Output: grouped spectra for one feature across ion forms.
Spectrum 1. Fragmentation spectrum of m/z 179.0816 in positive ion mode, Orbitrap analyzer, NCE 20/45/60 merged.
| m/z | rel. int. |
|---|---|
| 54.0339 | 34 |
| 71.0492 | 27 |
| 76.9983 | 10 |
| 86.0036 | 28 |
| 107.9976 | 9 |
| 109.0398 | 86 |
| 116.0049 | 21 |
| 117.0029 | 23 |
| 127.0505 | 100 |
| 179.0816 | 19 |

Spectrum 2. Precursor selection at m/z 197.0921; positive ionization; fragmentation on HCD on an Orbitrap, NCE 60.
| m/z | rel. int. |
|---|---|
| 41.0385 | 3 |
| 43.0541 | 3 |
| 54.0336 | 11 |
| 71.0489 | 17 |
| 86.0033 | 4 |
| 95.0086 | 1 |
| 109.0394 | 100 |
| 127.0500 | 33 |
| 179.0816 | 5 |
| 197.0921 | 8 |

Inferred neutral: 196.0849 from 179.0816 as [M+H-H2O]+; 196.0848 from 197.0921 as [M+H]+
{"formula": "C9H12N2O3", "fragments": "from the [M+H-H2O]+ precursor, 127.0505 C5H7N2O2+, 109.0398 C5H5N2O+, 71.0492 C4H7O+", "smiles": "Cn1nc(C(=O)O)cc1C1CCCO1"}
